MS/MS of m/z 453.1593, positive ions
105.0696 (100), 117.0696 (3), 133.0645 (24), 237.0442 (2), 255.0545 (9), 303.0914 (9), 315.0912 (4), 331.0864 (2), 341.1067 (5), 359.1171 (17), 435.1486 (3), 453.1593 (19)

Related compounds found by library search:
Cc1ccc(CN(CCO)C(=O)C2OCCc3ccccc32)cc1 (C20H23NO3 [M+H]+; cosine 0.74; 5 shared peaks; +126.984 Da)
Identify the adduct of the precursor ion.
[M+H]+
Monoisotopic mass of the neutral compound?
452.1518
Determine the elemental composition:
C23H24N4O4S
Fragment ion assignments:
359.1171 C17H19N4O3S+, 341.1067 C17H17N4O2S+, 255.0545 C9H11N4O3S+, 133.0645 C9H9O+, 105.0696 C8H9+
Annotation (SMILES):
Cn1c(=O)[nH]c(=O)c2c1nc(SCCc1ccccc1)n2CC(O)COc1ccccc1
Instrument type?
Orbitrap ID-X
Energy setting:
NCE 30%
